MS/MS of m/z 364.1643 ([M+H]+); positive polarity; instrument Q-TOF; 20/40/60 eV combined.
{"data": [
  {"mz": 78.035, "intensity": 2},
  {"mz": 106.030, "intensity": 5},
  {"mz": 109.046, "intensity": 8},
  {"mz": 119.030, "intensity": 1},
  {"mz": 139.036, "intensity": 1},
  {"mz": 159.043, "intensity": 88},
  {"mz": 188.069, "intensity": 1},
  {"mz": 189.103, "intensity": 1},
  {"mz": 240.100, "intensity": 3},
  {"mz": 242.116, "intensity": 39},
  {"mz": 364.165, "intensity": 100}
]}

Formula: C19H20F3N3O
Smiles: O=C(NC1CCN(Cc2cccc(C(F)(F)F)c2)CC1)c1cccnc1
